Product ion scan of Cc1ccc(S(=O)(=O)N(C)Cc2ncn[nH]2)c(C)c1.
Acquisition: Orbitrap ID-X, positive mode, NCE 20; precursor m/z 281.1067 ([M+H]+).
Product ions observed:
mass;I
100.0505;48
105.0700;114
111.0665;312
123.0804;348
133.0761;131
169.0319;657
175.0286;999
200.0741;112
212.0742;54
238.0648;133
250.0649;31
281.1071;742
